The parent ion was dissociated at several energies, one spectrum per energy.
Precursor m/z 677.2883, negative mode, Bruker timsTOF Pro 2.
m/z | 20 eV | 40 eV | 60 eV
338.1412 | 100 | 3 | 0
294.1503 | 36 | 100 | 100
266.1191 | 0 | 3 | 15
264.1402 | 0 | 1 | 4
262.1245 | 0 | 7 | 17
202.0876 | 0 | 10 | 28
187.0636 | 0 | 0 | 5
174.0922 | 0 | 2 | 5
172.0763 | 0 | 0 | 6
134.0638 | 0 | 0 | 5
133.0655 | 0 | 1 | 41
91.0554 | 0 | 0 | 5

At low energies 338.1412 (C20H20NO4-) dominates the spectrum; 294.1503 (C19H20NO2-) does so at high energies.
1. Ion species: [2M-H]-
2. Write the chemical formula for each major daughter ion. 338.1412 C20H20NO4-; 294.1503 C19H20NO2-; 266.1191 C17H16NO2-; 262.1245 C18H16NO-; 202.0876 C12H12NO2-; 133.0655 C9H9O-
3. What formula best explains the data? C20H21NO4
4. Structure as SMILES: COc1cccc(C2CCCN2C(=O)c2cccc(CC(=O)O)c2)c1
5. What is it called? 2-{3-[2-(3-methoxyphenyl)pyrrolidine-1-carbonyl]phenyl}acetic acid
